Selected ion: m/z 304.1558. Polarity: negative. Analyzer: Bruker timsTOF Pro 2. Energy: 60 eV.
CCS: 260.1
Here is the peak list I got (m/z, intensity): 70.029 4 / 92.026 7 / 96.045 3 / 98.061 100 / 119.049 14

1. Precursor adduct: [M-H]-
2. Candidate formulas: C17H23NO4 (+1.2 ppm), C11H24N5O3P (+4.6 ppm), C18H24FNS (+5.7 ppm); 18 CHNOPSFCl formulas within 10 ppm
3. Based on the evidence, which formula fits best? C17H23NO4
4. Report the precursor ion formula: C17H22NO4-
5. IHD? 7
6. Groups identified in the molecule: carboxylic acid; amide; benzene ring
7. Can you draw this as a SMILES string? CCOc1ccc(CC(CNC(=O)C2CC2C)C(=O)O)cc1
